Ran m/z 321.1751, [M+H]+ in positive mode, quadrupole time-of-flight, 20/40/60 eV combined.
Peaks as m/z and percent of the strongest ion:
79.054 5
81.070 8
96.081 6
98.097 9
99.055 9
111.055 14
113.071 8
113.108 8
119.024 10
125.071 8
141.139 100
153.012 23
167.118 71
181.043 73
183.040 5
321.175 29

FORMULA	C16H24N4OS
SMILES	O=C(Nc1ccc(SCC)nc1)N1CCC2CCC(C1)N2C
